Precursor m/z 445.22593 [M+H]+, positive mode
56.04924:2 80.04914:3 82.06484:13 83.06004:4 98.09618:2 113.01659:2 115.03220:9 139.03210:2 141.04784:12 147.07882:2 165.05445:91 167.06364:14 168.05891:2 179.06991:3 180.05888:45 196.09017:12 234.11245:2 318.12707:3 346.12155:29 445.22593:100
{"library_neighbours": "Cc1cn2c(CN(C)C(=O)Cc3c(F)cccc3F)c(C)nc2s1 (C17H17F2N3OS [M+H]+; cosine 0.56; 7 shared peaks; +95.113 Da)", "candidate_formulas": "C22H34ClFN2O4 (-1.0 ppm), C14H32N6O10 (+1.5 ppm), C23H32N4O3S (-1.9 ppm), C16H32N10OS2 (-3.5 ppm), C11H29F5N10OS (+4.5 ppm); 68 CHNOPSFCl formulas within 5 ppm", "formula": "C23H32N4O3S", "rdbe": "10", "smiles": "COc1ccc(C(=O)N2CCN(c3nc(CN4CCC(C)CC4)cs3)CC2)c(OC)c1", "name": "1-(2,4-DIMETHOXYBENZOYL)-4-{4-[(4-METHYLPIPERIDIN-1-YL)METHYL]-1,3-THIAZOL-2-YL}PIPERAZINE", "instrument": "Orbitrap ID-X", "collision_energy": "NCE 20/45/60 merged"}
